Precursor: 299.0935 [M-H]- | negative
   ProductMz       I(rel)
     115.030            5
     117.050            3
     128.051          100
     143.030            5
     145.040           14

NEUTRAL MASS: 300.1011
CANDIDATE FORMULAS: C11H22Cl2N2O3 (+0.1 ppm), C18H12N4O (-1.1 ppm), C8H18F2N6S2 (+1.8 ppm), C9H18ClFN4O4 (+2.4 ppm), C8H18FN4O5P (+3.0 ppm); 43 CHNOPSFCl formulas within 10 ppm
FORMULA: C18H12N4O
RDBE: 15
GROUPS: amide; benzene ring; pyridine
SMILES: O=C(Nc1ccc2nccnc2c1)c1cccc2ncccc12
INSTRUMENT: Bruker timsTOF Pro 2
COLLISION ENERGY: 60 eV
CCS: 171.3
